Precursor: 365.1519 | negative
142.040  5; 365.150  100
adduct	[M-H]-
formula	C22H18N6
precursor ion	C22H17N6-
smiles	Cc1cc(C=CC#N)cc(C)c1Nc1ccnc(Nc2ccc(C#N)cc2)n1
name	Rilpivirine
instrument	Orbitrap ID-X
collision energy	NCE 20
